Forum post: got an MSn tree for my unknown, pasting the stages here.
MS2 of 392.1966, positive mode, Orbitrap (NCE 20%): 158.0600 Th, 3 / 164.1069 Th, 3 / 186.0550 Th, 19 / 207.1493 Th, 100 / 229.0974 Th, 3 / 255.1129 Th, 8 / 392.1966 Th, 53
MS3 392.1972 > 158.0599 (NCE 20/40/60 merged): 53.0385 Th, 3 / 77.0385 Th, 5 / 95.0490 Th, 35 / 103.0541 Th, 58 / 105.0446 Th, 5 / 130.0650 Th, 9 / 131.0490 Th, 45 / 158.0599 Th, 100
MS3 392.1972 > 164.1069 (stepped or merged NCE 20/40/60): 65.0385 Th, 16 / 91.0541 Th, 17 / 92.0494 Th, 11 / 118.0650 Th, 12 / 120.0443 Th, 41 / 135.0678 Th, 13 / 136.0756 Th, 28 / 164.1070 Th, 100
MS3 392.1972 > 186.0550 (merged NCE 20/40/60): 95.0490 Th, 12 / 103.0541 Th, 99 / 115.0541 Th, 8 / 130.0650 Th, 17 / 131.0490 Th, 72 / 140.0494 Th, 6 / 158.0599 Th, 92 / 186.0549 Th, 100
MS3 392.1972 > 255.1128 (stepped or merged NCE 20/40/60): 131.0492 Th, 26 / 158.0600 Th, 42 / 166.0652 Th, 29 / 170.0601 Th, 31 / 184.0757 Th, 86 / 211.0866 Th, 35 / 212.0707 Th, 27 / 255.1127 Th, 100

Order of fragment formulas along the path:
C23H26N3O3+ -(C13H18N2O2)-> C10H8NO+
C23H26N3O3+ -(C13H12N2O2)-> C10H14NO+
C23H26N3O3+ -(C12H18N2O)-> C11H8NO2+
C23H26N3O3+ -(C8H11NO)-> C15H15N2O2+
How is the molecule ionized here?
[M+H]+
MolecularFormula:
C23H25N3O3
Output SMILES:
c1ccc2cc(CC(=O)N3CCN(c4ccccc4OCC)CC3)[nH]c(=O)c2c1
